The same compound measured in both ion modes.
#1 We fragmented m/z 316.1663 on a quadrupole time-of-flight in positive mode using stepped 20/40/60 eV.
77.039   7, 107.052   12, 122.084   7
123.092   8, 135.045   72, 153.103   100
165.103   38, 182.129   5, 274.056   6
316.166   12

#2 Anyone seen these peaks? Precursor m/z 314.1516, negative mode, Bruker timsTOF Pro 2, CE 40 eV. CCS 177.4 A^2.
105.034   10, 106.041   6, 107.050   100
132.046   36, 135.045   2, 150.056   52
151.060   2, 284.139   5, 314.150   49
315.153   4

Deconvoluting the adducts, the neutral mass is 315.1590 from 316.1663 as [M+H]+, 315.1589 from 314.1516 as [M-H]-.
formula	C17H21N3O3
fragments	from the [M+H]+ precursor, 165.103 C9H13N2O+, 153.103 C8H13N2O+, 135.045 C8H7O2+, 123.092 C7H11N2+, 122.084 C7H10N2+
name	2-hydroxy-5-methyl-N-{[(2R,3S)-2-(1-methyl-1H-pyrazol-5-yl)oxolan-3-yl]methyl}benzamide
smiles	Cc1ccc(O)c(C(=O)NCC2CCOC2c2ccnn2C)c1
